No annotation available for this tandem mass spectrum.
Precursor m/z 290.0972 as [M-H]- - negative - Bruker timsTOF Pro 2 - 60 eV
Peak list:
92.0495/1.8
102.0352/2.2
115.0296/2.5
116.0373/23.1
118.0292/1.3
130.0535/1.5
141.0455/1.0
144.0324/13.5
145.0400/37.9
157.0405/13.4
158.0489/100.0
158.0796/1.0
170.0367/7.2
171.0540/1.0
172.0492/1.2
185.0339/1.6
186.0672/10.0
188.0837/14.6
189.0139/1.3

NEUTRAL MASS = 291.1041
PRECURSOR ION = C14H16N3O2S-
FRAGMENTS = 188.0837 C10H10N3O-, 186.0672 C10H8N3O-, 170.0367 C9H4N3O-, 158.0489 C9H6N2O-, 157.0405 C9H5N2O-, 145.0400 C8H5N2O-, 144.0324 C8H4N2O-, 116.0373 C7H4N2-
FORMULA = C14H17N3O2S
GROUPS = amide; thioether; benzene ring; pyrimidine
SMILES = C(=O)(C(C)SC)N(C)Cc1nc2ccccc2c(=O)[nH]1
NAME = N-methyl-2-(methylsulfanyl)-N-[(4-oxo-3,4-dihydroquinazolin-2-yl)methyl]propanamide
